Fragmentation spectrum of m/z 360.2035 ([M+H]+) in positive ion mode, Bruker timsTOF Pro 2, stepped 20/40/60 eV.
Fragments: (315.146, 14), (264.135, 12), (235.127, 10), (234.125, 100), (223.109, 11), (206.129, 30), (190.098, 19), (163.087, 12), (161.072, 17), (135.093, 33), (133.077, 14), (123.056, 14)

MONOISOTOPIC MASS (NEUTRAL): 359.1957
Formula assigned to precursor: C18H26N5O3+
Annotated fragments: 315.146 C16H19N4O3+; 234.125 C12H16N3O2+; 206.129 C11H16N3O+; 190.098 C10H12N3O+; 161.072 C9H9N2O+; 135.093 C8H11N2+; 133.077 C8H9N2+; 123.056 C6H7N2O+
Which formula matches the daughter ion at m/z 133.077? C8H9N2+
In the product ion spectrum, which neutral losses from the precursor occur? C2H7N (dimethylamine or ethylamine) to 315.146
Formula: C18H25N5O3
Unsaturation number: 9
Contained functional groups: amide, lactam, pyrazole
SMILES: n1oc(CC)c(NC(=O)C2CC(=O)N(CC)C2c2cnn(C)c2C)c1C
